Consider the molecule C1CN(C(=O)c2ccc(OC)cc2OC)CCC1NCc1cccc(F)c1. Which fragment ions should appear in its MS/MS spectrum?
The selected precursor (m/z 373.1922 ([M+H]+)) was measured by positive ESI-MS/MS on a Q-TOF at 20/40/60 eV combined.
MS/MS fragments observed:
122.037:6; 150.032:3; 165.056:100; 373.193:5
